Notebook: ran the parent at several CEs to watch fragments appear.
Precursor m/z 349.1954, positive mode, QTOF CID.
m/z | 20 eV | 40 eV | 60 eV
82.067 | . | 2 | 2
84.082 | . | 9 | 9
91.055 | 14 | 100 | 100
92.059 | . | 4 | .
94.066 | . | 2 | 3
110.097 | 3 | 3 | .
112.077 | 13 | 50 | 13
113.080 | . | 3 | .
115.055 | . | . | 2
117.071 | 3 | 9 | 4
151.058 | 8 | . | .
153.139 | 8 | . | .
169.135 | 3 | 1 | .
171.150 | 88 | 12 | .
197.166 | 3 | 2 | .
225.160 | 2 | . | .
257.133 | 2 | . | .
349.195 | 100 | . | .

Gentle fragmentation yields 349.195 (C19H29N2O2S+) as the main ion, while stronger fragmentation makes 91.055 (C7H7+) the main ion.
- What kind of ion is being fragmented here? [M+H]+
- Label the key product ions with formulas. 171.150 C9H19N2O+; 112.077 C6H10NO+; 91.055 C7H7+
- Molecular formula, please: C19H28N2O2S
- Resolved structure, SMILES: CCCNC(=O)C1CCN(C(=O)C(C)SCc2ccccc2)CC1
- What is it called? 1-[2-(benzylsulfanyl)propanoyl]-N-propylpiperidine-4-carboxamide
